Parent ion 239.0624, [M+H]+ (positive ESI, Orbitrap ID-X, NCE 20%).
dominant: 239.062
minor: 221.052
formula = C11H8F2N2O2
fragments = 221.052 C11H7F2N2O+
neutral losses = H2O (water) to 221.052
smiles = Cc1cc(C(=O)O)nn1-c1ccc(F)cc1F
